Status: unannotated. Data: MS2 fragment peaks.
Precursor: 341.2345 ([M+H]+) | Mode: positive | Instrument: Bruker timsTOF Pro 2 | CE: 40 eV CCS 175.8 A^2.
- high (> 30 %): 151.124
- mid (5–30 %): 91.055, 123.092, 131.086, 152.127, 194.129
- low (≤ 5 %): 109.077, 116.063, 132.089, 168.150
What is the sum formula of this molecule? C20H28N4O. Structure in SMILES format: Cc1nn(C)c(C)c1CC(C)NC(=O)NCc1ccc(C2CC2)cc1.
